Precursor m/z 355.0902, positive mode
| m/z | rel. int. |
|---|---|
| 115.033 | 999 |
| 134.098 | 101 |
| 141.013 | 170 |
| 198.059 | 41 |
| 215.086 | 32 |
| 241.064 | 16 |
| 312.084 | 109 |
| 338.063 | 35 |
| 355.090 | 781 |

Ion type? [M+H]+
Monoisotopic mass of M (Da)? 354.0820
Which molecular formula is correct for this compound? C14H18N4O3S2
Fragment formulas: 338.063 C14H16N3O3S2+, 215.086 C9H15N2O2S+, 198.059 C9H12NO2S+, 141.013 C5H5N2OS+, 115.033 C4H7N2S+
Mass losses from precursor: H3N (ammonia) to 338.063
What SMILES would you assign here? Cc1cnc(NC(=O)NCc2ccc(S(=O)(=O)N(C)C)cc2)s1
Instrument: Bruker timsTOF Pro 2
Which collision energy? 20 eV
Collision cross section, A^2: 176.8
